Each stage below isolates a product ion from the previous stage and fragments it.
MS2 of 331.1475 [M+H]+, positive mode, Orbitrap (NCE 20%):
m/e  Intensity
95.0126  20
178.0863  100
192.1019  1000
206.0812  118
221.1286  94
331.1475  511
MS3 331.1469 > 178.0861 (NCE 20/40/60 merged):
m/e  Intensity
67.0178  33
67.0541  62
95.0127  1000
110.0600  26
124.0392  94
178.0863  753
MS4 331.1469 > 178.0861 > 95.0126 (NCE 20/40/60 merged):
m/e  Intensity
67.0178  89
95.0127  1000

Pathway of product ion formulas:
C18H23N2O2S+ -(C8H11NS)-> C10H12NO2+
formula	C18H22N2O2S
smiles	CCOc1ccccc1C(=O)NCCN1CCc2sccc2C1
